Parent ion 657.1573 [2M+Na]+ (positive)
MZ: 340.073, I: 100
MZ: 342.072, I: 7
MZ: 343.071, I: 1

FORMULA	C15H15N3O3S
INSTRUMENT	Bruker timsTOF Pro 2
COLLISION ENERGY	20 eV
CCS	240.4
